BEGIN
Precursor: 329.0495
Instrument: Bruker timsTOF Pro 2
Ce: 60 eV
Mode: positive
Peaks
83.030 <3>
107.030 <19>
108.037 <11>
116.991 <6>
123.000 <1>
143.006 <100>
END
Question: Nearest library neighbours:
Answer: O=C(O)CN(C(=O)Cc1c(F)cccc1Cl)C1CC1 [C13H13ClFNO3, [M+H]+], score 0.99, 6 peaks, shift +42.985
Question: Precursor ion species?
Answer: [M+H]+
Question: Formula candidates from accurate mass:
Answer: C17H10ClFN2O2 (+2.3 ppm), C11H13N4O4PS (+8.3 ppm), C10H15ClFN2O5P (+9.5 ppm); 106 CHNOPSFCl formulas within 10 ppm
Question: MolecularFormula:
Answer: C17H10ClFN2O2
Question: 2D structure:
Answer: c1cccc2c1oc1c(=O)n(Cc3ccc(F)cc3Cl)cnc12
